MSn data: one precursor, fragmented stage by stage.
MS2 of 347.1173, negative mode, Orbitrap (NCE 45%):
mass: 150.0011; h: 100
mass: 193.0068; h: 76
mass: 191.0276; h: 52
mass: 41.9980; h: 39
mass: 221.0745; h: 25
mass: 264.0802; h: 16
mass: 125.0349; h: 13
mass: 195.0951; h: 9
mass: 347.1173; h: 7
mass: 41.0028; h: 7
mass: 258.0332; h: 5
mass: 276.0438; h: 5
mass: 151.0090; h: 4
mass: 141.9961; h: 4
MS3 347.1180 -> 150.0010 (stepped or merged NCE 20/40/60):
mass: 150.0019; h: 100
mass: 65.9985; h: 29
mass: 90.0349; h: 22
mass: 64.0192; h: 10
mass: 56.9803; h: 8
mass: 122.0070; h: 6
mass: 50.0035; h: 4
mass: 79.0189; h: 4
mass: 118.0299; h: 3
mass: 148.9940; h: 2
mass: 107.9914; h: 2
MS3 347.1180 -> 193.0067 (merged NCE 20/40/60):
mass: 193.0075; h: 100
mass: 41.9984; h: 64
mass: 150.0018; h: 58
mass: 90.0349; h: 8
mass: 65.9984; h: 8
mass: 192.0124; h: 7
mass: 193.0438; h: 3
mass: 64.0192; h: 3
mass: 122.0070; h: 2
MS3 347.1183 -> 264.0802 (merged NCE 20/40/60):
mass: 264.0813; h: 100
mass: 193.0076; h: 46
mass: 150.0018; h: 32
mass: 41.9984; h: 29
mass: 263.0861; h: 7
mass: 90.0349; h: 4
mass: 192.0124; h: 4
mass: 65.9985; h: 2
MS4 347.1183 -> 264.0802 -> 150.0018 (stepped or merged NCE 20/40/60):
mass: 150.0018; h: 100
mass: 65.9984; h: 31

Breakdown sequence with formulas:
C16H19N4O3S- -(C9H15N3O2)-> C7H4NOS-
C16H19N4O3S- -(C8H14N2O)-> C8H5N2O2S-
C16H19N4O3S- -(C4H5NO)-> C12H14N3O2S- -(C5H10N2O)-> C7H4NOS-
1. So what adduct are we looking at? [M-H]-
2. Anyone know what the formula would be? C16H20N4O3S
3. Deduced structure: Cc1cc(C(=O)Nc2sc3c(c2C(N)=O)CCN(C(C)C)C3)no1
